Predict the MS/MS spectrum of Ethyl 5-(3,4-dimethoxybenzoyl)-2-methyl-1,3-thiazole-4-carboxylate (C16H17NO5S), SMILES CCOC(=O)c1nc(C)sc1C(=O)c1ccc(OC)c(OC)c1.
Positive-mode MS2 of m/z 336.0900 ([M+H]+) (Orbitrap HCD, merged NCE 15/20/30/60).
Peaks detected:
165.0546/6 C9H9O3+
198.0218/5 C8H8NO3S+
229.0193/10 C12H7NO2S+
246.0220/22 C12H8NO3S+
274.0171/14 C13H8NO4S+
275.0249/7 C13H9NO4S+
290.0484/100 C14H12NO4S+
336.0891/8 C16H18NO5S+
